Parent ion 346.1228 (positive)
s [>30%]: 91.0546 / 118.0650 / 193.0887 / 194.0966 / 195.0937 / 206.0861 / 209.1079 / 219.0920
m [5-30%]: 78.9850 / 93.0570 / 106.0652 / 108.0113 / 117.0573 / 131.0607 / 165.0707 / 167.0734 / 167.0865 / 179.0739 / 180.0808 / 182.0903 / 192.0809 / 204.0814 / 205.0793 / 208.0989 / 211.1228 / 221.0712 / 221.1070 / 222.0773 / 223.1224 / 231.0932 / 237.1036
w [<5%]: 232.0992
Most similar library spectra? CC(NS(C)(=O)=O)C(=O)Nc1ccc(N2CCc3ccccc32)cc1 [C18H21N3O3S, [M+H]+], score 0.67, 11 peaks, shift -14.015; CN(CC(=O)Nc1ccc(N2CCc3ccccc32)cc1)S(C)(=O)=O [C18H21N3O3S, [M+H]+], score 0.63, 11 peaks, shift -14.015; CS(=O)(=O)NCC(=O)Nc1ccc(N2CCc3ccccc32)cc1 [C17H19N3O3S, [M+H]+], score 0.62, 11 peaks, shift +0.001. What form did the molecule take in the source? [M+H]+. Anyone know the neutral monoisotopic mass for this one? 345.1147. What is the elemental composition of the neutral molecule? C17H19N3O3S. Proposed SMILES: CS(=O)(=O)NCC(=O)Nc1ccccc1N1CCc2ccccc21. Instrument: Bruker timsTOF Pro 2. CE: 60 eV. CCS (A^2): 176.9.
